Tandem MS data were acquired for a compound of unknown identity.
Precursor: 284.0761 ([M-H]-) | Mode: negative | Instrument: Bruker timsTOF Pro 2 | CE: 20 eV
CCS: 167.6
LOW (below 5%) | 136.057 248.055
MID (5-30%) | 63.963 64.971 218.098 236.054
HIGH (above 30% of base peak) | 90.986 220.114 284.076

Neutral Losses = O2S (sulfur dioxide) to 220.114
Formula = C13H16FNO3S
Smiles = Cc1cc(CNC(=O)C2CCS(=O)(=O)C2)ccc1F
